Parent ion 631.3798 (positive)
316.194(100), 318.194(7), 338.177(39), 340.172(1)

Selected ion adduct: [2M+H]+. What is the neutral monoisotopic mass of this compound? 315.1868. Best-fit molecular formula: C16H29NO3S. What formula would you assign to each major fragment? 316.194 C16H30NO3S+. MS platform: Bruker timsTOF Pro 2. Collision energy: 20 eV. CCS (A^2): 247.0.
